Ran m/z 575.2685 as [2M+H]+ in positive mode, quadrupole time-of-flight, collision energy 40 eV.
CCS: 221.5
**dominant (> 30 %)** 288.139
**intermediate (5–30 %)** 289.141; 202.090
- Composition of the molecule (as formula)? C12H21N3O3S
- Can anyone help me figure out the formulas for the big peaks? 202.090 C9H16NO2S+
- RDB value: 4
- Functional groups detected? sulfonamide, urea, piperidine
- Translate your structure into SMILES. O=C1NCCN1CC1CCN(S(=O)(=O)C2CC2)CC1
